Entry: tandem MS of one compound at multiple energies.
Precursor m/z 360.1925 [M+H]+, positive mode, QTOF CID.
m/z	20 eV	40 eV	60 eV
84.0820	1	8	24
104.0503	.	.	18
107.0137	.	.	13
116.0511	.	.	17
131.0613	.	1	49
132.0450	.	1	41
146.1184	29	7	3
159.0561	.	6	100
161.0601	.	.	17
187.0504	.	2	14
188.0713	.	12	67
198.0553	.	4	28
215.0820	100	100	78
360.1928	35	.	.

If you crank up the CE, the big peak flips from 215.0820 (C12H11N2O2+) to 159.0561 (C9H7N2O+).
Major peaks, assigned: 215.0820 C12H11N2O2+, 198.0553 C12H8NO2+, 187.0504 C10H7N2O2+, 159.0561 C9H7N2O+, 146.1184 C7H16NO2+, 131.0613 C8H7N2+, 107.0137 C6H3O2+, 84.0820 C5H10N+. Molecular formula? C19H25N3O4. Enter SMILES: OCCOC1CCCN(Cc2c[nH]nc2-c2ccc3c(c2)OCCO3)C1.
